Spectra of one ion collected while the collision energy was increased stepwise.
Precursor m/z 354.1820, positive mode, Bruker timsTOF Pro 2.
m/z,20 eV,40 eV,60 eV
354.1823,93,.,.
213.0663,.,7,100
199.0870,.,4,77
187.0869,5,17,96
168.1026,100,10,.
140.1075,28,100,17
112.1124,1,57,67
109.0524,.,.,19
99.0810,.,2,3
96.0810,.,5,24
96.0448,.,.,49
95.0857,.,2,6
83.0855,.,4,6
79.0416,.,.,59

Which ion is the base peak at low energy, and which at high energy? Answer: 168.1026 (C9H14NO2+) and 213.0663 (C12H9N2O2+), respectively.
Question: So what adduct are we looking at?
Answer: [M+H]+
Question: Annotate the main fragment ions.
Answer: 213.0663 C12H9N2O2+, 199.0870 C12H11N2O+, 187.0869 C11H11N2O+, 168.1026 C9H14NO2+, 140.1075 C8H14NO+, 112.1124 C7H14N+, 109.0524 C6H7NO+, 96.0810 C6H10N+
Question: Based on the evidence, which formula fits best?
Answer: C20H23N3O3
Question: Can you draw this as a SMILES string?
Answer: O=C(CN1CCCCCCC1=O)Nc1ccc(Oc2ccncc2)cc1
